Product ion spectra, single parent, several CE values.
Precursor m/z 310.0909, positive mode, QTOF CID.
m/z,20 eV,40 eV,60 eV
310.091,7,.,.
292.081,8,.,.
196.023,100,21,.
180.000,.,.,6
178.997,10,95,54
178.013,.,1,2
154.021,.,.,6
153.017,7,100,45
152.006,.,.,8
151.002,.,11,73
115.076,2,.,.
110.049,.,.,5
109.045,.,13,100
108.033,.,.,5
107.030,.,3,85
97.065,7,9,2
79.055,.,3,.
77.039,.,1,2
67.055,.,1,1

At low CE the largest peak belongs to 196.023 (C9H7FNOS+); by high CE, 109.045 (C7H6F+) is largest.
adduct	[M+H]+
fragments	196.023 C9H7FNOS+, 178.997 C9H4FOS+, 153.017 C8H6FS+, 151.002 C8H4FS+, 109.045 C7H6F+
formula	C15H16FNO3S
smiles	O=C(NC1(CO)CCOCC1)c1cc2cc(F)ccc2s1
name	5-fluoro-N-[4-(hydroxymethyl)oxan-4-yl]-1-benzothiophene-2-carboxamide
